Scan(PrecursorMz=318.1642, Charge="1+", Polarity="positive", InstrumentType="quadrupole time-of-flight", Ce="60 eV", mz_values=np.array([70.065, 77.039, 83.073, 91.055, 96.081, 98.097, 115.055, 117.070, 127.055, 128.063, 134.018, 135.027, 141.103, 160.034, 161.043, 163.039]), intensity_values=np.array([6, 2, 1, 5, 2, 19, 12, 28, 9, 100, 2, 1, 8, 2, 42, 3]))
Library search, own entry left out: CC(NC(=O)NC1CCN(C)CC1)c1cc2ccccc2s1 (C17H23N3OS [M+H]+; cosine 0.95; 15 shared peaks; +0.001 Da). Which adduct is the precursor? [M+H]+. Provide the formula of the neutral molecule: C17H23N3OS. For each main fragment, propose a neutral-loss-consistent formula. 161.043 C10H9S+, 141.103 C7H13N2O+, 98.097 C6H12N+, 70.065 C4H8N+. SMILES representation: CC(NC(=O)NC1CCN(C)CC1)c1csc2ccccc12.
